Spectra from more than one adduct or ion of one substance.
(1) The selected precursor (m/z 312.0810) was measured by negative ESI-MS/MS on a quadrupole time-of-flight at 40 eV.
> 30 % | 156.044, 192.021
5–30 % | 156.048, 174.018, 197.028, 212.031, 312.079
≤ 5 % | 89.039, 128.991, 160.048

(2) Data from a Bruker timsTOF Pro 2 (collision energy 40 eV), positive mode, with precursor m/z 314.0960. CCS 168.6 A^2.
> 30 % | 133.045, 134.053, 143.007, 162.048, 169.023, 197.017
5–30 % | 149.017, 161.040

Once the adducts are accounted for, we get 313.0883 from 312.0810 as [M-H]-, 313.0887 from 314.0960 as [M+H]+.
Molecular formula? C15H17ClFNO3. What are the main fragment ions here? from the [M-H]- precursor, 192.021 C10H7ClNO-; 89.039 C7H5-. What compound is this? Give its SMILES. CC(C)(CNC(=O)C1CC1c1c(F)cccc1Cl)C(=O)O.
